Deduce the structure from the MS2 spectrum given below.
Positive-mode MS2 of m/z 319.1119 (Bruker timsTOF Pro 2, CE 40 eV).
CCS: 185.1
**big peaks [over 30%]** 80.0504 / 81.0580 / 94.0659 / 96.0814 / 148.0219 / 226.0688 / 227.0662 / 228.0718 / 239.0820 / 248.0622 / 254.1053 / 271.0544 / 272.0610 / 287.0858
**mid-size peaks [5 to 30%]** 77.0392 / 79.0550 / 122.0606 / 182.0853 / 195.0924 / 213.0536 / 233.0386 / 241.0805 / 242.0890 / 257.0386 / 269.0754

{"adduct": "[M+H]+", "formula": "C16H18N2O3S", "smiles": "COCc1csc(C=Cc2ncc(C(=O)O)c(C(C)C)n2)c1"}
